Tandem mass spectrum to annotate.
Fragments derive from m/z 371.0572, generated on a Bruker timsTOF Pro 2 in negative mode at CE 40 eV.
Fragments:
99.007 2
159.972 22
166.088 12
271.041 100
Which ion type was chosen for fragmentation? [M-H]-. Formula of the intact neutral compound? C16H18Cl2N2O4. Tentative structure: O=C(O)CCC(=O)N1CCCCC1C(=O)Nc1cc(Cl)ccc1Cl.
